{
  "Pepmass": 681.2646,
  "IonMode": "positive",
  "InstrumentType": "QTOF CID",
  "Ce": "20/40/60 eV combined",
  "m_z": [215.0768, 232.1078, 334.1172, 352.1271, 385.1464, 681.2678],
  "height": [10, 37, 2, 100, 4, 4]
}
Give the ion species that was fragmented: [2M+Na]+
What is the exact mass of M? 329.1376
Molecular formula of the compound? C17H19N3O4
Which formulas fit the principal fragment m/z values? 352.1271 C17H19N3NaO4+, 232.1078 C12H14N3O2+
Elucidated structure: c1(OC)cnc(C2(NC(=O)c3ccccc3O)CCCC2)[nH]c1=O
Proposed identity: 2-hydroxy-N-[1-(5-methoxy-6-oxo-1,6-dihydropyrimidin-2-yl)cyclopentyl]benzamide
